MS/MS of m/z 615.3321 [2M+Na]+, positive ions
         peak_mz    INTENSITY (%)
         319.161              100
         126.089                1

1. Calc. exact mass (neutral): 296.1712
2. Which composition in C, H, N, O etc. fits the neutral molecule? C13H23F3N2O2
3. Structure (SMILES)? CC(C)C(CO)NC(=O)NC(C1CCCC1)C(F)(F)F
4. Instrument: Bruker timsTOF Pro 2
5. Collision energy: 40 eV
6. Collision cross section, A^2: 245.7
